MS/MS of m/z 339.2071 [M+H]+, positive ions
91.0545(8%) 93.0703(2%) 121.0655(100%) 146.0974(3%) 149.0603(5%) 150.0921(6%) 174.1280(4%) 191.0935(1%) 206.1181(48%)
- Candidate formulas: C21H26N2O2 (+1.2 ppm), C16H29F3N2S (-1.6 ppm), C16H27ClN6 (+3.7 ppm), C10H26N8O5 (-8.3 ppm), C16H24F2N6 (-9.5 ppm); 30 CHNOPSFCl formulas within 10 ppm
- Formula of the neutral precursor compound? C21H26N2O2
- What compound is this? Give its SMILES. COc1ccccc1CC(=O)NCCCN1CCc2ccccc2C1
- Name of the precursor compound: 2-(2-methoxyphenyl)-N-[3-(1,2,3,4-tetrahydroisoquinolin-2-yl)propyl]acetamide
- Instrument: Bruker timsTOF Pro 2
- Collision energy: 40 eV
- Collision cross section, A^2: 181.2
